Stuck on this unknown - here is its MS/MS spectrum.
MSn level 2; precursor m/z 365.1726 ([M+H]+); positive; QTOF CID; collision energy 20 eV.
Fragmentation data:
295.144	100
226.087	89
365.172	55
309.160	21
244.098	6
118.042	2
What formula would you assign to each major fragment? 295.144 C18H19N2O2+, 226.087 C14H12NO2+
Determine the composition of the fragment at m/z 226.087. C14H12NO2+
Interpret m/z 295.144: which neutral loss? CH2N4
Which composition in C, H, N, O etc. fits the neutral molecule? C19H20N6O2
Putative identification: 2-methyl-5-({3-[(2S)-2-(1H-1,2,3,4-tetrazol-5-yl)pyrrolidine-1-carbonyl]phenyl}methoxy)pyridine
What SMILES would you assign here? Cc1ccc(OCc2cccc(C(=O)N3CCCC3c3nnn[nH]3)c2)cn1
